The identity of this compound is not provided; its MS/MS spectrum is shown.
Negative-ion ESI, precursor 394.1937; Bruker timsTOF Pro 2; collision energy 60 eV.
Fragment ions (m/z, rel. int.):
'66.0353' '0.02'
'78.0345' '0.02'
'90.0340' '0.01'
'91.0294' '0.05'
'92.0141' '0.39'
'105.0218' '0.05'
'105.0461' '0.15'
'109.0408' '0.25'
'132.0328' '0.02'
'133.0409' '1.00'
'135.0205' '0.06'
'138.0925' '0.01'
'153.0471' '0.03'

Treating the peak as [M-H]- leaves a neutral of 394.1937 + 1.0073 = 395.2010 Da.
Mass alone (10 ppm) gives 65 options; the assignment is C20H27F2N3O3, error -2.7 ppm, RDBE 8.
Can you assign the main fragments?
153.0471 C7H6FN2O-, loss of C13H20FNO2
135.0205 C6H3N2O2-, loss of C14H23F2NO
133.0409 C7H5N2O-, loss of C13H21F2NO2
109.0408 C5H5N2O-, loss of C15H21F2NO2
105.0461 C6H5N2-, loss of C14H21F2NO3
105.0218 C6H3NO-, loss of C14H23F2N2O2
92.0141 C5H2NO-, loss of C15H24F2N2O2
91.0294 C5H3N2-, loss of C15H23F2NO3
Fragmentation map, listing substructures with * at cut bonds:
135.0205 *Oc1cccc(NC(*)=O)n1
109.0408 *Nc1cccc(O*)n1
105.0218 *COc1cccc(*)n1
92.0141 *Oc1cccc(*)n1
Correct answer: n1c(NC(=O)C2CCC(NC(=O)C3CCCC3)CC2)cccc1OCC(F)F with formula C20H27F2N3O3
